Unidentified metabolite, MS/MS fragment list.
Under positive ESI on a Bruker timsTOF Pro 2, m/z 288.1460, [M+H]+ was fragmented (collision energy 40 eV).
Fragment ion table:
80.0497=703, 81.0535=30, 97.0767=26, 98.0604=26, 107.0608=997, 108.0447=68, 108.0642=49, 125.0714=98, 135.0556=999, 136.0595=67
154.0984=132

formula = C14H17N5O2
groups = amide, pyrrolidine, pyrazole
name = 5-[1-(3-cyclopropyl-1H-pyrazole-4-carbonyl)pyrrolidin-3-yl]-3-methyl-1,2,4-oxadiazole
smiles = Cc1noc(C2CCN(C(=O)c3c[nH]nc3C3CC3)C2)n1
